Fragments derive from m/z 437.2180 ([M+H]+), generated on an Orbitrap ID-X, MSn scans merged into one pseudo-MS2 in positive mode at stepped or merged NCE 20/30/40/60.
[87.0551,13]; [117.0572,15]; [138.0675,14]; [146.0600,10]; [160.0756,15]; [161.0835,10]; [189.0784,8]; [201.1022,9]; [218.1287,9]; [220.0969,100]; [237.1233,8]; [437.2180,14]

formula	C24H28N4O4
fragments	220.0969 C12H14NO3+; 160.0756 C10H10NO+; 117.0572 C8H7N+
groups	lactam; methoxy; urea; benzene ring; indole
smiles	N(CCn1c(C)cc2ccccc21)C(=O)NC1CC(=O)N(c2ccc(OC)c(OC)c2)C1
